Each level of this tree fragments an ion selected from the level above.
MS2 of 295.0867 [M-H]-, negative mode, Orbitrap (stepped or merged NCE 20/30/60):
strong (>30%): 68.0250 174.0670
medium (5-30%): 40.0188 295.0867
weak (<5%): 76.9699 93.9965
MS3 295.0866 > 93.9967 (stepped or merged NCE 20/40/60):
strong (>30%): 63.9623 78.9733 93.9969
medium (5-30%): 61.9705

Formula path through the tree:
C12H15N4O3S- -(C11H11N3O)-> CH4NO2S-
What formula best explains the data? C12H16N4O3S
In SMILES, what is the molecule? OC(c1ccccc1)c1cn(CCNS(C)(=O)=O)nn1
